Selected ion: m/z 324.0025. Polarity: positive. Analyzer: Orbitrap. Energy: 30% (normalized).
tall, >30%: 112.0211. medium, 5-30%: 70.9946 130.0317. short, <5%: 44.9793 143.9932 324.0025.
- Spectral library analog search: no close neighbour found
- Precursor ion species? [M+H]+
- Mass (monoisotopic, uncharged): 322.9954
- Write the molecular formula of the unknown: C13H10ClN3OS2
- Elemental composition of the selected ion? C13H11ClN3OS2+
- Contained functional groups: thioether; benzene ring; thiazole; aryl chloride
- Proposed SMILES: Cc1nc(CSc2nnc(-c3ccc(Cl)cc3)o2)cs1
